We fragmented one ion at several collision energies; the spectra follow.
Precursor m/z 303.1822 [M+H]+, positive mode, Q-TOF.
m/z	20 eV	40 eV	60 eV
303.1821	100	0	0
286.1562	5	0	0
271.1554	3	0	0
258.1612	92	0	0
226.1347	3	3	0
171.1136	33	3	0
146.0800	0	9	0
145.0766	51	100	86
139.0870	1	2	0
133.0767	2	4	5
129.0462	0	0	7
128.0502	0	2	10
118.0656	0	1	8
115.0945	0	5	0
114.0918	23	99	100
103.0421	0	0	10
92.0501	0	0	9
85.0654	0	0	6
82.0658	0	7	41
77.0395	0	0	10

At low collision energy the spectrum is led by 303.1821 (C16H23N4O2+); at high energy, 114.0918 (C6H12NO+) takes over.
FRAGMENTS: 258.1612 C15H20N3O+, 171.1136 C8H15N2O2+, 145.0766 C9H9N2+, 114.0918 C6H12NO+, 103.0421 C7H5N+, 82.0658 C5H8N+, 77.0395 C6H5+
FORMULA: C16H22N4O2
SMILES: COCC1(C(N)=O)CCCN1Cc1nc2ccccc2n1C
NAME: 2-(methoxymethyl)-1-[(1-methyl-1H-1,3-benzodiazol-2-yl)methyl]pyrrolidine-2-carboxamide
